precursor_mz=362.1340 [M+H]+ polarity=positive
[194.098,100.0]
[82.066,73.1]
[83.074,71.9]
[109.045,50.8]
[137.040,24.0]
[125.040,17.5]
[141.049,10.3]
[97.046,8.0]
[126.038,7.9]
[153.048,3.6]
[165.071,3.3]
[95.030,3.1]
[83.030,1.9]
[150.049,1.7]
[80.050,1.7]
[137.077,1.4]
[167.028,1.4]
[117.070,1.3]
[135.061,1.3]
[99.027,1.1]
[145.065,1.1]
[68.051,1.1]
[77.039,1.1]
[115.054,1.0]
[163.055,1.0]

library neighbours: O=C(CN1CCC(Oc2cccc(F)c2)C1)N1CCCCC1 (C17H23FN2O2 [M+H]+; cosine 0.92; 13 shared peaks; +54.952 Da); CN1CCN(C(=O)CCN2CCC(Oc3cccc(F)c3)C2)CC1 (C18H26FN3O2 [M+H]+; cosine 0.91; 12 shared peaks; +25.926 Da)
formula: C18H20FN3O2S
precursor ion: C18H21FN3O2S+
fragments: 194.098 C11H13FNO+, 137.040 C8H6FO+, 109.045 C7H6F+, 83.074 C5H9N+, 82.066 C5H8N+
rdbe: 10
smiles: N1(CC(=O)Nc2nc3c(s2)CCC3)CCC(Oc2cccc(F)c2)C1
instrument: Bruker timsTOF Pro 2
collision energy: 60 eV
ccs: 190.6
